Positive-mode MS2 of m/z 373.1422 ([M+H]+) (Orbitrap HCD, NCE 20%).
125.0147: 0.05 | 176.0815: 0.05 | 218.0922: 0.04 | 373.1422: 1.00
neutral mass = 372.1353
formula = C19H21ClN4O2
fragments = 218.0922 C11H12N3O2+; 176.0815 C9H10N3O+; 125.0147 C7H6Cl+
smiles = Cc1nc2cc(=O)[nH]n2c(C)c1CCC(=O)N(C)Cc1ccc(Cl)cc1
